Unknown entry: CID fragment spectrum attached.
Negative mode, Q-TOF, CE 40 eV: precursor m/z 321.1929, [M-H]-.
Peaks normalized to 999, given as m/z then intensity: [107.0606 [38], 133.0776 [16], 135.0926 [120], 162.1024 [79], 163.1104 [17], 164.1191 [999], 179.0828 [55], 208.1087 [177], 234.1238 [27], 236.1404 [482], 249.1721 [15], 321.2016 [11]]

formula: C16H26N4O3
smiles: n1c(C2CCN(C(=O)CN(C)C)CC2)[nH]c(C(=O)OCC)c1C
